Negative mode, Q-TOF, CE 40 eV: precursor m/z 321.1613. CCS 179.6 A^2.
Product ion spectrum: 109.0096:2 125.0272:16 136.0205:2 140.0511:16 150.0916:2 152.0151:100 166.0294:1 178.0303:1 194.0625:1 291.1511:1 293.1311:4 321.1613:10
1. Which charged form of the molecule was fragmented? [M-H]-
2. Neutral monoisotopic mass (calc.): 322.1693
3. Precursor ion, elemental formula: C17H22FN2O3-
4. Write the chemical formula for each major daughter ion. 293.1311 C15H18FN2O3-; 152.0151 C7H3FNO2-; 140.0511 C7H7FNO-; 125.0272 C9H3N-
5. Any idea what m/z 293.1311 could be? C15H18FN2O3-
6. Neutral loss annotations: C2H4 (ethylene) to 293.1311
7. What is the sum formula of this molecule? C17H23FN2O3
8. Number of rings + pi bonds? 7
9. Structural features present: amide, methoxy, tertiary amine, benzene ring, morpholine, aryl fluoride
10. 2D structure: c1(NC(=O)C2COCCN2CC2CCC2)ccc(F)c(OC)c1
